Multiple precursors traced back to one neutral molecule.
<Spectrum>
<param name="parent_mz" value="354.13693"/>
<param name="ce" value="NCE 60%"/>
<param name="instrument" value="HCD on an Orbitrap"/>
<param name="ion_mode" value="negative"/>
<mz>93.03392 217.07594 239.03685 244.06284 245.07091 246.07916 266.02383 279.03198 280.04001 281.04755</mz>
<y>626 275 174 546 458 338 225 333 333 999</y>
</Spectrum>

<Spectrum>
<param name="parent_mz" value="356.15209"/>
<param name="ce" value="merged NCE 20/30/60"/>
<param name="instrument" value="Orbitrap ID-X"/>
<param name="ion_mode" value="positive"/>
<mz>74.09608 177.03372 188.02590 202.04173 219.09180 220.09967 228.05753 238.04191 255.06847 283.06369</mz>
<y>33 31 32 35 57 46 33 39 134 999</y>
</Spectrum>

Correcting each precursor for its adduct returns 355.1442 from 354.13693 as [M-H]-; 355.1448 from 356.15209 as [M+H]+.
Question: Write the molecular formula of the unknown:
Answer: C20H22ClN3O
Question: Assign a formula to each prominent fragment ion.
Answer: from the [M+H]+ precursor, 283.06369 C16H12ClN2O+, 255.06847 C15H12ClN2+, 238.04191 C15H9ClN+, 220.09967 C15H12N2+, 219.09180 C15H11N2+
Question: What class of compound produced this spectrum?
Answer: Organoheterocyclic compounds > Quinolines and derivatives > Aminoquinolines and derivatives
Question: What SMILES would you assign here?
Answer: CCN(CC)Cc1cc(Nc2ccnc3cc(Cl)ccc23)ccc1O
Question: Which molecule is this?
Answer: amodiaquine
